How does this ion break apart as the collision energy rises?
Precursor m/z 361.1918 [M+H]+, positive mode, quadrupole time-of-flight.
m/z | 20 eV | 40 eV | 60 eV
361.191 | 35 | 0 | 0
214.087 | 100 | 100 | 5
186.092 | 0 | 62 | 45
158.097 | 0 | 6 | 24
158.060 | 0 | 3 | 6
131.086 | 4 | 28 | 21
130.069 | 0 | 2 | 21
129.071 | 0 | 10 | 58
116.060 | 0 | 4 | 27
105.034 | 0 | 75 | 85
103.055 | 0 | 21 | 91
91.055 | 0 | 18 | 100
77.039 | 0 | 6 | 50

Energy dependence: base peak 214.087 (C13H12NO2+) at low CE -> 91.055 (C7H7+) at high CE.
- Formula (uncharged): C23H24N2O2
- Known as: 4-(5-phenyl-1,3-oxazol-2-yl)-N-[(1-phenylcyclopropyl)methyl]butanamide
- Compound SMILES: O=C(CCCc1ncc(-c2ccccc2)o1)NCC1(c2ccccc2)CC1
